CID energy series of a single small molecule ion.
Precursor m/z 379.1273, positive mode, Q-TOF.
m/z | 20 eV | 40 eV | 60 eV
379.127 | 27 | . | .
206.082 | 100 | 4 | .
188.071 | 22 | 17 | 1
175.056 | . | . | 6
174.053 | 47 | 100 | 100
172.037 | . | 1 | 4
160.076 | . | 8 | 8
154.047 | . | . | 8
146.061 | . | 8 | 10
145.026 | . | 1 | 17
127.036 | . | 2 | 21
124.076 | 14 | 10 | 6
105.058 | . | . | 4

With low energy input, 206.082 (C11H12NO3+) is the prominent product ion; with high energy input, 174.053 (C8H7F3N+) is.
Adduct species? [M+H]+
Which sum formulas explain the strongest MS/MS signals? 206.082 C11H12NO3+; 188.071 C11H10NO2+; 174.053 C8H7F3N+; 145.026 C7H4F3+; 124.076 C7H10NO+
Formula: C19H17F3N2O3
Top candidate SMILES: Cc1ccc(NC(=O)C2CC(=O)N(c3cccc(C(F)(F)F)c3)C2)c(O)c1
